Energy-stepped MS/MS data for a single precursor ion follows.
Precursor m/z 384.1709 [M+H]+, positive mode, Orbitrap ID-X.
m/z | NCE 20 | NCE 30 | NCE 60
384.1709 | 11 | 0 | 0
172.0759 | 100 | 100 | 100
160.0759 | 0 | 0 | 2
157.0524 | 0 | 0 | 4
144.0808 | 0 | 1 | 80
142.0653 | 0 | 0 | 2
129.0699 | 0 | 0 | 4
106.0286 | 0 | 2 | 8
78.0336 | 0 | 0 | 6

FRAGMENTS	172.0759 C11H10NO+; 144.0808 C10H10N+
FORMULA	C24H21N3O2
SMILES	Cc1ccccc1N(Cc1cc2cccc(C)c2[nH]c1=O)C(=O)c1cccnc1
